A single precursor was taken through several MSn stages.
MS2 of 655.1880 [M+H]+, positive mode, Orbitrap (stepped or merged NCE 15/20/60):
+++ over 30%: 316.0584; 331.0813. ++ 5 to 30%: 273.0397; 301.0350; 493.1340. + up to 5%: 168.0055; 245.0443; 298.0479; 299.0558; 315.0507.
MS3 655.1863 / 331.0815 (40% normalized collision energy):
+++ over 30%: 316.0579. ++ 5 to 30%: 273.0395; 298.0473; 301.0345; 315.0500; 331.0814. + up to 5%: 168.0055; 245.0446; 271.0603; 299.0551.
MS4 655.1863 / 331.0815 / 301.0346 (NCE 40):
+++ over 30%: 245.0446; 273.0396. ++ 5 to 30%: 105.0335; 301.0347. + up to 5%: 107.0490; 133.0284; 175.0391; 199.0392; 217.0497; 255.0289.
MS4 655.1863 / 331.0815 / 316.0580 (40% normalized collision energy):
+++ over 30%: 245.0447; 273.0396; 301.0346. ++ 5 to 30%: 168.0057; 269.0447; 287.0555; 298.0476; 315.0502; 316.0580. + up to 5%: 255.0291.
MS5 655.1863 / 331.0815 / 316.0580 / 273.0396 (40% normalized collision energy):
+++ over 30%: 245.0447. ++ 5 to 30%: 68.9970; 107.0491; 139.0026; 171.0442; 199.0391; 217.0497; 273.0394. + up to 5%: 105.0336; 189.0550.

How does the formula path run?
C29H35O17+, minus C12H20O10 gives C17H15O7+, minus C2H6 gives C15H9O7+
C29H35O17+, minus C12H20O10 gives C17H15O7+, minus CH3 gives C16H12O7+, minus C2H3O gives C14H9O6+
Question: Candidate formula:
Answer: C29H34O17
Question: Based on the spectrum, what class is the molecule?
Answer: Phenylpropanoids and polyketides > Isoflavonoids > Isoflavonoid O-glycosides
Question: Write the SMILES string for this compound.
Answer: COc1cc2occ(-c3ccc(OC4OC(COC5OC(CO)C(O)C(O)C5O)C(O)C(O)C4O)c(O)c3)c(=O)c2c(OC)c1O
